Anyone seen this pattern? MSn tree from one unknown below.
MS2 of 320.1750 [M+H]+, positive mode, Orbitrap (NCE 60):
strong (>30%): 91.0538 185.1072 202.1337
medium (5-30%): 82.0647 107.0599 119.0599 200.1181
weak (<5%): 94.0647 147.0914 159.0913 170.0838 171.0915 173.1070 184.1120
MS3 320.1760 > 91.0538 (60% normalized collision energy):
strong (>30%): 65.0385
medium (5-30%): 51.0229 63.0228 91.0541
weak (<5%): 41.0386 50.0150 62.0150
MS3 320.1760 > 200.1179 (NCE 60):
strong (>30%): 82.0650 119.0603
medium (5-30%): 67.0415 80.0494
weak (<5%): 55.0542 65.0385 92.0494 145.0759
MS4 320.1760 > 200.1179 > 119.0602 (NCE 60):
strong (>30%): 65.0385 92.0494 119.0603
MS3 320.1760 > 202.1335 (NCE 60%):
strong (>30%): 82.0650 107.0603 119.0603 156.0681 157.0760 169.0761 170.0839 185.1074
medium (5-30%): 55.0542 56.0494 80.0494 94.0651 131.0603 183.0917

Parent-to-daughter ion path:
C20H22N3O+ -(C13H15N3O)-> C7H7+
C20H22N3O+ -(C8H8O)-> C12H14N3+ -(C5H7N)-> C7H7N2+
C20H22N3O+ -(C8H6O)-> C12H16N3+
1. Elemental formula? C20H21N3O
2. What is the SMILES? c1cccc(CC(=O)N2CCC(c3nc4ccccc4[nH]3)CC2)c1
